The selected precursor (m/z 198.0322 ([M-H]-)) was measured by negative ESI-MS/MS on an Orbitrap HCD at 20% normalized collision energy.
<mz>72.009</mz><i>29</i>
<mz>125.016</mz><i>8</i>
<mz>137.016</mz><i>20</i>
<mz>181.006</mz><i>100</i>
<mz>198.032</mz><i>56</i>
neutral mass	199.0400
formula	C9H10ClNO2
fragments	181.006 C9H6ClO2-, 137.016 C8H6Cl-, 125.016 C7H6Cl-, 72.009 C2H2NO2-
smiles	NC(Cc1ccc(Cl)cc1)C(=O)O
name	Fenclonine
